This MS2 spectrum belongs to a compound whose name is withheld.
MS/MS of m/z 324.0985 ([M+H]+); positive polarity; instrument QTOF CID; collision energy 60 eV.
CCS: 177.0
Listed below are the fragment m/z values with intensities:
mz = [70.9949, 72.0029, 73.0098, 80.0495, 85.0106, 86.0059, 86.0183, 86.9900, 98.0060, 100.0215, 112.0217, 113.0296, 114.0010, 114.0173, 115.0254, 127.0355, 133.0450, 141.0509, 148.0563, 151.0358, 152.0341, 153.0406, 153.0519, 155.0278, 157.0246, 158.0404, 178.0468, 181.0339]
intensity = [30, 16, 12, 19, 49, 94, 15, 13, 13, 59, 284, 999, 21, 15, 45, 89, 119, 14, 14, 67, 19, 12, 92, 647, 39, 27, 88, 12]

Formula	C15H15F2N3OS
Groups	urea, benzene ring, thiazole, aryl fluoride
Smiles	Cc1ncsc1CNC(=O)N1CCc2c(F)cc(F)cc2C1
